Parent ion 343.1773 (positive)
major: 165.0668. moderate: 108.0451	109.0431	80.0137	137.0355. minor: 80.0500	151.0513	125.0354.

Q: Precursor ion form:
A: [M+H]+
Q: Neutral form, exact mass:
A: 342.1692
Q: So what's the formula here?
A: C18H22N4O3
Q: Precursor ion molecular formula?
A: C18H23N4O3+
Q: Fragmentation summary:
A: 165.0668 C8H9N2O2+, 151.0513 C7H7N2O2+, 137.0355 C6H5N2O2+, 108.0451 C6H6NO+, 80.0500 C5H6N+, 80.0137 C4H2NO+
Q: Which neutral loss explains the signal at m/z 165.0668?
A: C10H14N2O
Q: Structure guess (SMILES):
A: Cc1c(C(=O)NCc2ccc(OCC3CC3)nc2)nn2c1OCCC2
Q: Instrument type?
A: Bruker timsTOF Pro 2
Q: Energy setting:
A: 60 eV
Q: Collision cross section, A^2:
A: 193.7
